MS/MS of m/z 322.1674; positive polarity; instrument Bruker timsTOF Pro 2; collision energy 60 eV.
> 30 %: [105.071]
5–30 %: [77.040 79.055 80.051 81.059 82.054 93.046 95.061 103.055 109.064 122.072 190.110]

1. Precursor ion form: [M+H]+
2. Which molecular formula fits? C18H19N5O
3. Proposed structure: Cc1cccc(CC(=O)Nc2cc(C)nn2-c2ccc(C)nn2)c1
